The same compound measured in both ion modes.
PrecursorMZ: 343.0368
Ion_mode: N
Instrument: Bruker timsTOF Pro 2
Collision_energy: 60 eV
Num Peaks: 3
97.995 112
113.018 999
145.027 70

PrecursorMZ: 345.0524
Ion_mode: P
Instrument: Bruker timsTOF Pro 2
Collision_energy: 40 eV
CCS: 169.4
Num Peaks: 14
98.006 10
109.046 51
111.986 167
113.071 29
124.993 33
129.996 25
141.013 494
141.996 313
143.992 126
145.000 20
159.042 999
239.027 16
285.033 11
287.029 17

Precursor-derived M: 344.0441 from 343.0368 as [M-H]-, 344.0451 from 345.0524 as [M+H]+.
1. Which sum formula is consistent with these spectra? C14H11F3N2O3S
2. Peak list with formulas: from the [M+H]+ precursor, 159.042 C8H6F3+, 124.993 C5H3NOS+
3. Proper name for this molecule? 2-({2-[2-(trifluoromethyl)phenyl]acetamido}methyl)-1,3-thiazole-4-carboxylic acid
4. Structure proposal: O=C(Cc1ccccc1C(F)(F)F)NCc1nc(C(=O)O)cs1
